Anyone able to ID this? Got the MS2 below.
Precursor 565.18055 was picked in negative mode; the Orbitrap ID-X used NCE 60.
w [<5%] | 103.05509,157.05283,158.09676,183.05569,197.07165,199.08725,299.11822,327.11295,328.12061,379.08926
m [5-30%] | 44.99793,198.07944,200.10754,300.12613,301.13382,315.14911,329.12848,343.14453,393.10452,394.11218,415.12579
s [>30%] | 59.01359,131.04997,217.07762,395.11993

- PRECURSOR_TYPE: [M+HCOO]-
- Exact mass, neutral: 520.1821
- Which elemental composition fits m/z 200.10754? C13H14NO-
- Candidate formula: C26H27F3N2O6
- Double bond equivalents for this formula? 13
- What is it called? Tezacaftor
- Which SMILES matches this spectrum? c1(F)cc2c(cc1NC(=O)C1(c3ccc4c(c3)OC(F)(F)O4)CC1)cc(C(C)(C)CO)n2CC(O)CO
